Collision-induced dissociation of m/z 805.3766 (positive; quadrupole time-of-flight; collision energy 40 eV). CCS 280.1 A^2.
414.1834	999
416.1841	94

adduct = [2M+Na]+
formula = C20H29N3O3S
precursor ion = C40H58N6NaO6S2+
rdbe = 8
